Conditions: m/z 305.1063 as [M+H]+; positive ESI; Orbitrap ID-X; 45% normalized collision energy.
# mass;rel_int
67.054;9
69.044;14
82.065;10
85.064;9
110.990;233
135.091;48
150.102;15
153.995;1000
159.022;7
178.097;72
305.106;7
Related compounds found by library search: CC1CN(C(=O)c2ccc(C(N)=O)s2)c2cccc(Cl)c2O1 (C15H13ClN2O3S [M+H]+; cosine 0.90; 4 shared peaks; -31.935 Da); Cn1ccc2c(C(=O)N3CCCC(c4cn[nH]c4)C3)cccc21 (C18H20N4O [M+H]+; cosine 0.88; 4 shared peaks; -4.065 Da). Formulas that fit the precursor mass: C12H18FN2O4P (+0.7 ppm), C14H16N4O2S (-1.2 ppm), C9H16F4N4OS (+3.1 ppm), C7H19ClFN6O2P (+3.5 ppm); 25 CHNOPSFCl formulas within 5 ppm. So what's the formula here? C14H16N4O2S. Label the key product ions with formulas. 178.097 C9H12N3O+, 153.995 C6H4NO2S+, 135.091 C8H11N2+, 110.990 C5H3OS+. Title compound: 5-[4-(1H-imidazol-2-yl)piperidine-1-carbonyl]thiophene-2-carboxamide. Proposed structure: NC(=O)c1ccc(C(=O)N2CCC(c3ncc[nH]3)CC2)s1.
